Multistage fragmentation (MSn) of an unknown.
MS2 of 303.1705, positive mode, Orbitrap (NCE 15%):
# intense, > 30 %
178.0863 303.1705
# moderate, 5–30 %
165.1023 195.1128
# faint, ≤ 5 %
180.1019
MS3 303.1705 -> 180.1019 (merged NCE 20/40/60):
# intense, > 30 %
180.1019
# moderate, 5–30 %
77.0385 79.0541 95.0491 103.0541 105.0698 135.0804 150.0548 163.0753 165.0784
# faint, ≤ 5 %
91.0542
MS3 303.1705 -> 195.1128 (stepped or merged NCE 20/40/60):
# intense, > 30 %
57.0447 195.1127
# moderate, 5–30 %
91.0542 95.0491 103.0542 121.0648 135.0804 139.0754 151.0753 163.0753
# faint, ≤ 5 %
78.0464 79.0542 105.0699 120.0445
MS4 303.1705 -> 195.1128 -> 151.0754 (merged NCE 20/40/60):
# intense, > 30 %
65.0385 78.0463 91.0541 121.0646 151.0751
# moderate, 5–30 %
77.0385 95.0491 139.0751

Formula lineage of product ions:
C17H23N2O3+ -(C7H9NO)-> C10H14NO2+
C17H23N2O3+ -(C7H8O)-> C10H15N2O2+ -(CH4N2)-> C9H11O2+
{"adduct": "[M+H]+", "formula": "C17H22N2O3", "smiles": "COc1ccc(C(C)=NNC(=O)C2CC23CCC3)c(OC)c1", "name": "N'-[1-(2,4-dimethoxyphenyl)ethylidene]spiro[2.3]hexane-1-carbohydrazide"}
